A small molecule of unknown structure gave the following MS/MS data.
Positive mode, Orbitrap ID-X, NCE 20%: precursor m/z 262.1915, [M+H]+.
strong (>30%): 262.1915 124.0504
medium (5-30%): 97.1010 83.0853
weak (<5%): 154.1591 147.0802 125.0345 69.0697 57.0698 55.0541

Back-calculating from [M+H]+, 262.1915 - 1.0073 yields a neutral mass of 261.1842 Da.
2 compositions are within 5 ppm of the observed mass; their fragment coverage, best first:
C15H23N3O +0.4 ppm, 98%
C12H24FN3O2 -4.0 ppm, 24%
The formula C15H23N3O best accounts for the observed fragments, at +0.4 ppm and RDBE 6.
Going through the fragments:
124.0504 C5H6N3O+, loss of C10H18
97.1010 C7H13+, loss of C8H11N3O
83.0853 C6H11+, loss of C9H13N3O
57.0698 C4H9+, loss of C11H15N3O; butyl cation
For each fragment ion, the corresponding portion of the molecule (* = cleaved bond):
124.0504 *NC(=O)c1cccnn1
97.1010 *CC1CCCCC1
83.0853 *C1CCCCC1
Record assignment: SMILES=C(CC(C)NC(=O)c1cccnn1)C1CCCCC1; formula=C15H23N3O
